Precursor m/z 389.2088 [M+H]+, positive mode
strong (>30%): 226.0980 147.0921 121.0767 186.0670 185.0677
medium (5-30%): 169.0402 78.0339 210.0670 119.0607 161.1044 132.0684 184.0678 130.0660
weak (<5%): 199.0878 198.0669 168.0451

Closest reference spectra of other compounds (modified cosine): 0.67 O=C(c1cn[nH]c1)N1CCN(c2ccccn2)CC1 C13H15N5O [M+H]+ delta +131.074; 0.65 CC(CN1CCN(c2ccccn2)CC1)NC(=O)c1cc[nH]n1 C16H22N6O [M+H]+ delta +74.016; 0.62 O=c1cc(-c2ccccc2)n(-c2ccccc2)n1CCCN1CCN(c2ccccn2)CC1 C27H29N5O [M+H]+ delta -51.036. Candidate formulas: C22H24N6O (+0.9 ppm), C21H34ClFOS (+3.2 ppm), C14H31ClF2N6S (+7.1 ppm); 76 CHNOPSFCl formulas within 10 ppm. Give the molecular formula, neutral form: C22H24N6O. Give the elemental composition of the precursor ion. C22H25N6O+. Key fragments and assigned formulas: 226.0980 C13H12N3O+, 186.0670 C10H8N3O+, 169.0402 C10H5N2O+, 147.0921 C9H11N2+, 121.0767 C7H9N2+. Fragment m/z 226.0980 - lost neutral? C9H13N3. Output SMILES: C(C(C)Nc1ncnc2c1oc1ccccc12)N1CCN(c2ccccn2)CC1. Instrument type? Bruker timsTOF Pro 2. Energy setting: 60 eV. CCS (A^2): 198.6.
